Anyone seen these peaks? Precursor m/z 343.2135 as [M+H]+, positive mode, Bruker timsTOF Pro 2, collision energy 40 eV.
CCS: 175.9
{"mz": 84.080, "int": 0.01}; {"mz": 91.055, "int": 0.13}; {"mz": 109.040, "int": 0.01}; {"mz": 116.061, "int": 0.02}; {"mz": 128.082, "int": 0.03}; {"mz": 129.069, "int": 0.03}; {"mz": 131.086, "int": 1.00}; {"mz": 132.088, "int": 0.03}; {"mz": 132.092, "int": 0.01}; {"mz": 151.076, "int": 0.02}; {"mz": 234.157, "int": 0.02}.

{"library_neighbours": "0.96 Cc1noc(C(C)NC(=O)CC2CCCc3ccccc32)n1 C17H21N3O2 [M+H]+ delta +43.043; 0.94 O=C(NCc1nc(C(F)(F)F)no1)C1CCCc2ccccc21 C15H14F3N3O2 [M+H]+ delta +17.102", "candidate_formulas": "C19H26N4O2 (+1.9 ppm), C12H23FN10O (+6.4 ppm), C15H32ClFN2O3 (-6.8 ppm), C16H30N4O2S (-8.0 ppm), C13H31ClN4O4 (+8.3 ppm); 35 CHNOPSFCl formulas within 10 ppm", "formula": "C19H26N4O2", "rdbe": "9", "smiles": "CN(C)Cc1nc(C(C)(C)NC(=O)C2CCCc3ccccc32)no1", "name": "N-(2-{5-[(dimethylamino)methyl]-1,2,4-oxadiazol-3-yl}propan-2-yl)-1,2,3,4-tetrahydronaphthalene-1-carboxamide"}
